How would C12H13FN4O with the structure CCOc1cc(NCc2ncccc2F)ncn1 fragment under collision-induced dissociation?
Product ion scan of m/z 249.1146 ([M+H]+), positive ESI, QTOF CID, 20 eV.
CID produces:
s >30%: m/z 177.047, 221.084, 249.115
m 5-30%: m/z 110.041
w <5%: m/z 151.068
Collision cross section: 154.5
